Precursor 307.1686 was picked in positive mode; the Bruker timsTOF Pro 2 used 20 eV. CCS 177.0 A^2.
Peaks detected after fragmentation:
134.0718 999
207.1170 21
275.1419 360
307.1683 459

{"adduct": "[M+H]+", "formula": "C14H19FN6O", "smiles": "CCc1ncnc(NC2CCc3nc(COC)nn3C2)c1F"}
